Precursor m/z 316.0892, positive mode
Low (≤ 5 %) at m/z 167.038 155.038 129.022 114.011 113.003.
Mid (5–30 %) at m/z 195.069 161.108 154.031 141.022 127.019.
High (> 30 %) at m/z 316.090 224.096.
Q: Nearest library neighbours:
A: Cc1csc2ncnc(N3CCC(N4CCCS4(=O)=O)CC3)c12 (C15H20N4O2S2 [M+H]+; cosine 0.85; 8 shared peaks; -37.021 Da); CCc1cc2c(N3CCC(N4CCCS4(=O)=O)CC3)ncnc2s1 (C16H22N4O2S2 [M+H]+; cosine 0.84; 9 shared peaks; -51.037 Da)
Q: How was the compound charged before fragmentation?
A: [M+H]+
Q: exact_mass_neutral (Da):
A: 315.0808
Q: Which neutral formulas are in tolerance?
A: C11H12ClF2N7 (+2.7 ppm), C13H18ClN3O2S (+3.5 ppm), C13H12F3N3O3 (-3.7 ppm), C15H16ClF2NO2 (-5.8 ppm), C18H18ClNS (-9.3 ppm); 59 CHNOPSFCl formulas within 10 ppm
Q: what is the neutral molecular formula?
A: C13H18ClN3O2S
Q: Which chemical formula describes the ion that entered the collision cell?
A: C13H19ClN3O2S+
Q: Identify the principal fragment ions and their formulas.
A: 224.096 C11H15ClN3+, 154.031 C7H8NOS+, 141.022 C6H6ClN2+
Q: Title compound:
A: 2-[1-(3-chloropyridin-4-yl)piperidin-4-yl]-1lambda6,2-thiazolidine-1,1-dione
Q: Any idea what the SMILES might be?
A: O=S1(=O)CCCN1C1CCN(c2ccncc2Cl)CC1
Q: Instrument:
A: Bruker timsTOF Pro 2
Q: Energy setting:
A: stepped 20/40/60 eV
Q: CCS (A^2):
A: 166.7
